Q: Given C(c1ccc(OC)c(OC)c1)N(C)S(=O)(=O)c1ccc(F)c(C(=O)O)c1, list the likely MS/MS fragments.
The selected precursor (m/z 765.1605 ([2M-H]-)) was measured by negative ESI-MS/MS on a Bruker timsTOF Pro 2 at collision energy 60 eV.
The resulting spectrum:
95.030	7
154.009	8
158.992	100
188.019	18
202.034	22
244.065	15
254.118	3
338.087	9
CCS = 266.4
